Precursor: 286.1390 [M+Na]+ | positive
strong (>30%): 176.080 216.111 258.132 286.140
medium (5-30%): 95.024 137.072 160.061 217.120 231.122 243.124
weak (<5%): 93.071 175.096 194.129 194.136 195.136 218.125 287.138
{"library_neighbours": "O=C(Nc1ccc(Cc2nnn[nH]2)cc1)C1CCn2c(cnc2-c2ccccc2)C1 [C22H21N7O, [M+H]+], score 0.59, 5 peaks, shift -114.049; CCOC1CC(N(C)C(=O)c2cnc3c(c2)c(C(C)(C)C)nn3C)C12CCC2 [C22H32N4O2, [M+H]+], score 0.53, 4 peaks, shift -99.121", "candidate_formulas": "C13H20F3NO (+0.3 ppm), C11H17N7O (+1.2 ppm), C11H25N3S2 (+3.0 ppm), C9H22N5O2P (-5.1 ppm), C13H26ClNS (+8.9 ppm); 12 CHNOPSFCl formulas within 10 ppm", "formula": "C11H17N7O", "fragments": "218.125 C10H17N3NaO+; 216.111 C10H15N3NaO+; 194.129 C10H16N3O+; 176.080 C7H11N3NaO+; 137.072 C7H9N2O+; 95.024 C4H3N2O+", "smiles": "CC(C)n1ccc(C(=O)NC(C)(C)c2nnn[nH]2)n1", "instrument": "Bruker timsTOF Pro 2", "collision_energy": "stepped 20/40/60 eV", "ccs": "175.1"}
